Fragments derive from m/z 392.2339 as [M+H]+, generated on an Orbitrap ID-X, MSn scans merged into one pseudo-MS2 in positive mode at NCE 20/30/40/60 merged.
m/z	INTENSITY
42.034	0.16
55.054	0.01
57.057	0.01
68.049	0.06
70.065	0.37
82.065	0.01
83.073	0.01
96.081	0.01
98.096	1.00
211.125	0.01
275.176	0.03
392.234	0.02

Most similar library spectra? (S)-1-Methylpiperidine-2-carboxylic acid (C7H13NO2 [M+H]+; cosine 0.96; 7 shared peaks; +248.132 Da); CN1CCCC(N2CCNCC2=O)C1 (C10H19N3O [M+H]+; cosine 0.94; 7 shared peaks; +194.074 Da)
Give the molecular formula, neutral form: C24H29N3O2
Write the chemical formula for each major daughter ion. 98.096 C6H12N+; 70.065 C4H8N+; 42.034 C2H4N+
Putative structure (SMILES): COc1ccc(C(CNC(=O)C2CCCCN2C)c2c[nH]c3ccccc23)cc1
